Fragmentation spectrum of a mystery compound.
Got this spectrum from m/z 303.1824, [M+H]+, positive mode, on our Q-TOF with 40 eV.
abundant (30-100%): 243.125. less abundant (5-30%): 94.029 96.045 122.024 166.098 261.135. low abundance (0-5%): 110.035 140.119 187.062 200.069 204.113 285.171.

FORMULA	C16H22N4O2
SMILES	O=C(Nc1cc(CCCC)n[nH]1)c1cncc(OC(C)C)c1
